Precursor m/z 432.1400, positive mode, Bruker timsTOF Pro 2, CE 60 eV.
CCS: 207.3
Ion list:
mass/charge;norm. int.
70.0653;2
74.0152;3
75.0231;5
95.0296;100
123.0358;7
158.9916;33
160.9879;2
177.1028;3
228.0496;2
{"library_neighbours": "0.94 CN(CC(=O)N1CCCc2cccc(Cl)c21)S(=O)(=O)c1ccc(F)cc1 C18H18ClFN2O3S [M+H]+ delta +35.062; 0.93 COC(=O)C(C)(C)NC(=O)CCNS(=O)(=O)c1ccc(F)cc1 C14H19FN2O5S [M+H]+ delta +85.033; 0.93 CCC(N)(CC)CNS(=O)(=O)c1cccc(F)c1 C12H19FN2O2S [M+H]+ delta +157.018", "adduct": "[M+H]+", "candidate_formulas": "C12H25N5O10S (+1.2 ppm), C21H22FN3O4S (+2.8 ppm), C24H16F3N5 (-7.1 ppm), C13H21F4N7O3S (-8.2 ppm); 208 CHNOPSFCl formulas within 10 ppm", "formula": "C21H22FN3O4S", "precursor_ion": "C21H23FN3O4S+", "fragments": "158.9916 C6H4FO2S+; 95.0296 C6H4F+; 75.0231 C6H3+", "smiles": "O=C(Nc1ccc(N2CCCC2=O)cc1)C1CCCN1S(=O)(=O)c1ccc(F)cc1", "name": "1-(4-fluorobenzenesulfonyl)-N-[4-(2-oxopyrrolidin-1-yl)phenyl]pyrrolidine-2-carboxamide"}
